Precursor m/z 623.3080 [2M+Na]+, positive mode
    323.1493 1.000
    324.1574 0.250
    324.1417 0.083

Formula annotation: C16H20N4O2
MS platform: Bruker timsTOF Pro 2
Collision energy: 40 eV
Collision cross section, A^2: 237.3
